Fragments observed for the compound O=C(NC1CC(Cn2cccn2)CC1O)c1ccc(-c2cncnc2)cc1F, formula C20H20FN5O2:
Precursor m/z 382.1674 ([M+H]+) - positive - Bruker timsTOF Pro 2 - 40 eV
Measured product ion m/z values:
(69.046, 107) <C3H5N2+>; (77.040, 74); (79.055, 206); (146.041, 22) <C9H5FN+>; (147.093, 22); (201.047, 999) <C11H6FN2O+>; (218.073, 65) <C11H9FN3O+>
Ion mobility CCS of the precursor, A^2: 195.5
